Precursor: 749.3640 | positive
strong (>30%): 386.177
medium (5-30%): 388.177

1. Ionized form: [2M+Na]+
2. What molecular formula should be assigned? C20H29NO3S
3. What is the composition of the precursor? C40H58N2NaO6S2+
4. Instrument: Bruker timsTOF Pro 2
5. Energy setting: 60 eV
6. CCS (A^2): 282.8
